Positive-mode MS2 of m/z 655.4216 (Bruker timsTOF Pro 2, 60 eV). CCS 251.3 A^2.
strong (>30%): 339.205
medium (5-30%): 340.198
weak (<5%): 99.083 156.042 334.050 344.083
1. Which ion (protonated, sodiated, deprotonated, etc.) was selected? [2M+Na]+
2. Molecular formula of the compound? C19H28N2O2
3. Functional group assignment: amide; alcohol; aniline nitrogen; benzene ring
4. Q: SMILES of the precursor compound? CCC1CN(C)c2ccccc2CN1C(=O)C1CCC(O)CC1
5. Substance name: 4-(3-ethyl-1-methyl-2,3,4,5-tetrahydro-1H-1,4-benzodiazepine-4-carbonyl)cyclohexan-1-ol
